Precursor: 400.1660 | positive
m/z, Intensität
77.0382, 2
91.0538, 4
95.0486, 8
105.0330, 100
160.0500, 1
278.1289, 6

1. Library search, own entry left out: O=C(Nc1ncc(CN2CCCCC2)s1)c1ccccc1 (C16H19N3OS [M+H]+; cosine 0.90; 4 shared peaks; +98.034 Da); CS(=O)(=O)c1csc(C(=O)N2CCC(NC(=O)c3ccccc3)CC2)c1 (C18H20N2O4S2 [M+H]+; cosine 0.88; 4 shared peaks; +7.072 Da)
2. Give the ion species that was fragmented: [M+H]+
3. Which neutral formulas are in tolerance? C11H20F3N9O4 (-0.8 ppm), C24H21N3O3 (+1.1 ppm), C16H22F5N3O3 (+1.5 ppm), C23H26ClNO3 (-3.5 ppm); 57 CHNOPSFCl formulas within 5 ppm
4. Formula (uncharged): C24H21N3O3
5. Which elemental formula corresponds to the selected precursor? C24H22N3O3+
6. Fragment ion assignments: 278.1289 C17H16N3O+; 105.0330 C7H5O+; 91.0538 C7H7+
7. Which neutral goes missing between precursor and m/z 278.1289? C7H6O2
8. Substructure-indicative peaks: 105.0330 = benzoyl, 91.0538 = benzyl/tropylium
9. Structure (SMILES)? O=C(O)c1ccc2c(c1)nc(NC(=O)c1ccccc1)n2CCCc1ccccc1
10. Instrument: Orbitrap ID-X
11. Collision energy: 45% (normalized)
